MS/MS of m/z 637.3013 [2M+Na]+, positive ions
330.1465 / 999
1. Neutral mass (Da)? 307.1566
2. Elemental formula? C12H25N3O4S
3. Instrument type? Bruker timsTOF Pro 2
4. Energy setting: 20 eV
5. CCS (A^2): 253.2
